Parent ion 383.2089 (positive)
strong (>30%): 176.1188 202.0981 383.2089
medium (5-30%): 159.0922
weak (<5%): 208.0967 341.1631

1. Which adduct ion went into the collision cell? [M+H]+
2. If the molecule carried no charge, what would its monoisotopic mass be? 382.2005
3. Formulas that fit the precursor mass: C20H31ClN2O3 (-1.8 ppm), C21H26N4O3 (+3.0 ppm), C11H24F6N8 (-3.1 ppm), C13H27F5N4O3 (+3.4 ppm), C15H27N8O2P (+5.7 ppm); 58 CHNOPSFCl formulas within 10 ppm
4. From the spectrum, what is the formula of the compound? C21H26N4O3
5. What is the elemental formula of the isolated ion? C21H27N4O3+
6. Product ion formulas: 202.0981 C11H12N3O+, 176.1188 C10H14N3+, 159.0922 C10H11N2+
7. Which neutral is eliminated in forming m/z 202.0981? C10H15NO2
8. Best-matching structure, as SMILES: Cc1[nH]c(C(=O)NCCCc2nc3ccccc3[nH]2)c(C)c1C(=O)OC(C)C
9. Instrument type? Bruker timsTOF Pro 2
10. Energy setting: 20 eV
11. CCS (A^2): 205.8
